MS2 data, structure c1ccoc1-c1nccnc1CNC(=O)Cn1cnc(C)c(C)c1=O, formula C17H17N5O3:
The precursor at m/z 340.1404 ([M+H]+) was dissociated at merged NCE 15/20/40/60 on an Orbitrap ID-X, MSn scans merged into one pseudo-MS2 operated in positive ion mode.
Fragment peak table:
Peak m/z	INTENSITY
340.1403	7
176.0818	4
165.0657	100
159.0551	6
155.0813	19
137.0708	49
131.0602	5
107.0603	8
81.0334	8
69.0334	16
68.0494	29
66.0337	8
56.0130	6
55.0542	4
53.0385	27
41.0386	8
